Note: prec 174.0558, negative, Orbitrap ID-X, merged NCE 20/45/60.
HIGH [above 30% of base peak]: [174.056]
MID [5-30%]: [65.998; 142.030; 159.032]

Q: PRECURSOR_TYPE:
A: [M-H]-
Q: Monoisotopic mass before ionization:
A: 175.0633
Q: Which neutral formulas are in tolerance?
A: C10H9NO2 (-1.4 ppm), C5H10ClN5 (+3.4 ppm)
Q: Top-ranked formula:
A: C10H9NO2
Q: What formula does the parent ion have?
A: C10H8NO2-
Q: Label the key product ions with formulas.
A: 159.032 C9H5NO2-, 142.030 C9H4NO-
Q: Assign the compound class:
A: Indolecarboxylic acids and derivatives
Q: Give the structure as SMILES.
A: COC(=O)c1c[nH]c2ccccc12
Q: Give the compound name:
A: Methyl indole-3-carboxylate
Q: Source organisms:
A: Aristolochia kaempferi, Aristolochia cucurbitifolia
